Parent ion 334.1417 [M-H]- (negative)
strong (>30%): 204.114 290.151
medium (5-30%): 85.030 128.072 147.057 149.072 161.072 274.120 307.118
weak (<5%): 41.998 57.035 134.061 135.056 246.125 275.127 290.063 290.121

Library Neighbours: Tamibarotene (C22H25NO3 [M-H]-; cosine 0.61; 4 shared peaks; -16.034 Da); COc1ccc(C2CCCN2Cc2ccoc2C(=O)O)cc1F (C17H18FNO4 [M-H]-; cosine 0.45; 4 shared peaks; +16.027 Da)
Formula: C16H21N3O5
Precursor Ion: C16H20N3O5-
Fragments: 290.151 C15H20N3O3-; 274.120 C14H16N3O3-; 204.114 C11H14N3O-; 161.072 C9H9N2O-; 85.030 C4H5O2-
Diagnostic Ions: 41.998 = cyanate
Rdbe: 8
Groups: carboxylic acid, amide, methoxy, aniline nitrogen, benzene ring, piperazine
Smiles: COC(C)(C(=O)O)C(=O)N1CCN(c2ccc(C(N)=O)cc2)CC1
Instrument: Orbitrap ID-X
Collision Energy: 20% (normalized)
